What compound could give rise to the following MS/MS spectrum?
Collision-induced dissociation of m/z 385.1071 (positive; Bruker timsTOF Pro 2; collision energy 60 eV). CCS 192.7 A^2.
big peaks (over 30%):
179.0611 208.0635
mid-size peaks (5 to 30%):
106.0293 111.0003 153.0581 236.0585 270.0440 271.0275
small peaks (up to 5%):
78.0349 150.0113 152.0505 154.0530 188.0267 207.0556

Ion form [M+H]+; neutral M computed as 385.1071 - 1.0073 = 384.0998.
formula_candidates=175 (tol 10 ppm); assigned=C19H17ClN4O3; error=+2.4 ppm; rdbe=13
Annotated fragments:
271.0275 C14H8ClN2O2+, loss of C5H10N2O
270.0440 C14H9ClN3O+, loss of C5H9NO2
207.0556 C13H7N2O+, loss of C6H11ClN2O2
179.0611 C12H7N2+, loss of C7H11ClN2O3
111.0003 C6H4Cl+, loss of C13H14N4O3
Answer: 4-[1-(3-chlorophenyl)-5-(furan-2-yl)-1H-pyrazole-3-carbonyl]-1-methylpiperazin-2-one; C19H17ClN4O3; c1(-c2cc(C(=O)N3CCN(C)C(=O)C3)nn2-c2cccc(Cl)c2)ccco1
